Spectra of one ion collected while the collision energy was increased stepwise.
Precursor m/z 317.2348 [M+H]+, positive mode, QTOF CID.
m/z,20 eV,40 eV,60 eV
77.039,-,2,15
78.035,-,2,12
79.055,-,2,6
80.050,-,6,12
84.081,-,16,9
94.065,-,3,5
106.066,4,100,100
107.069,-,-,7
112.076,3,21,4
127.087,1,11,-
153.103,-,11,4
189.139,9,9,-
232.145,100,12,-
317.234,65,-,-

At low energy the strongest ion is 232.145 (C13H18N3O+), but at high energy 106.066 (C7H8N+) outgrows it.
- From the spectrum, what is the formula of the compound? C18H28N4O
- Translate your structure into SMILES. C=C(C)CN(C)C(=O)NC1CCN(C(C)c2ccncc2)CC1
